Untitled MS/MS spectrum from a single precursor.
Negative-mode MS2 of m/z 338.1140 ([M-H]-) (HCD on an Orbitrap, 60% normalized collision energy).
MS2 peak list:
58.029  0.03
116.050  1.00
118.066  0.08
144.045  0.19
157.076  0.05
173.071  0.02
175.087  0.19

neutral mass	339.1219
fragments	175.087 C10H11N2O-; 144.045 C9H6NO-; 116.050 C8H6N-
formula	C18H17N3O4
rdbe	12
smiles	c1c(NC(=O)N2c3ccccc3CC2C(=O)NC)ccc2c1OCO2
